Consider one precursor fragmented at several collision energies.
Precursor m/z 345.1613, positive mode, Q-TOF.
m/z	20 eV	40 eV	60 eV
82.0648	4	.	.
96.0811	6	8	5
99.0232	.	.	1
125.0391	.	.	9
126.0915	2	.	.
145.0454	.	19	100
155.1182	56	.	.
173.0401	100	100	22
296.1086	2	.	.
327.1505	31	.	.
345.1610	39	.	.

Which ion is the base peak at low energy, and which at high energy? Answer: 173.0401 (C11H6FO+) and 145.0454 (C10H6F+), respectively.
ADDUCT	[M+H]+
FORMULA	C19H21FN2O3
SMILES	CNC(=O)CC1(O)CCCN(C(=O)c2ccc(F)c3ccccc23)C1
